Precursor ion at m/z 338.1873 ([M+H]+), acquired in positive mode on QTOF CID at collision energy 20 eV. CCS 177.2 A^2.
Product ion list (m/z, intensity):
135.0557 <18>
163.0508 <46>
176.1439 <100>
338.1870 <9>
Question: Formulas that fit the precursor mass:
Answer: C18H28NO3P (-1.9 ppm), C10H24FN9OS (-2.5 ppm), C20H23N3O2 (+3.0 ppm), C16H29ClFNO3 (-5.9 ppm), C15H21F2N7 (-7.8 ppm); 29 CHNOPSFCl formulas within 10 ppm
Question: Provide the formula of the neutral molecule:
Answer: C20H23N3O2
Question: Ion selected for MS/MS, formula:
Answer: C20H24N3O2+
Question: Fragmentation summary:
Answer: 176.1439 C12H18N+; 163.0508 C8H7N2O2+; 135.0557 C7H7N2O+
Question: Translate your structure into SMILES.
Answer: CC1(c2ccccc2)CCCN(C(=O)CNC(=O)c2ccccn2)C1
Question: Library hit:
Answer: N-[2-(3-methyl-3-phenylpiperidin-1-yl)-2-oxoethyl]pyridine-2-carboxamide
